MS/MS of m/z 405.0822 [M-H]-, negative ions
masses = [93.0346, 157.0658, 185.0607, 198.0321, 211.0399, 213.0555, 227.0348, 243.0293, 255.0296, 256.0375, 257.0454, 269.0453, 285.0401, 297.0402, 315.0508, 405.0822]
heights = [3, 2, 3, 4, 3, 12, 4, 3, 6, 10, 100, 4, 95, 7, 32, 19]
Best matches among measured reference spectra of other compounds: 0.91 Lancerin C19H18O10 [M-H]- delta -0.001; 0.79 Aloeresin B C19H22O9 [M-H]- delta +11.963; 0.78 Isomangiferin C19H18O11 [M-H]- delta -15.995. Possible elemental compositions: C11H22N2O12S (+0.3 ppm), C19H18O10 (-1.3 ppm), C21H12F6N2 (-2.4 ppm), C20H22O5S2 (-3.4 ppm), C13H23ClO12 (+4.1 ppm); 115 CHNOPSFCl formulas within 5 ppm. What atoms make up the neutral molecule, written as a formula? C19H18O10. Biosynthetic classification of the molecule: Shikimates and Phenylpropanoids; Xanthones; Plant xanthones. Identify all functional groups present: phenol; alcohol; benzene ring. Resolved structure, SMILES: c1c(O)c(C2OC(CO)C(O)C(O)C2O)c(O)c2c(=O)c3cc(O)ccc3oc12. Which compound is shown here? Neolancerin. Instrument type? Orbitrap ID-X, MSn scans merged into one pseudo-MS2. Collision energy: NCE 20/30/40/45/60 merged.
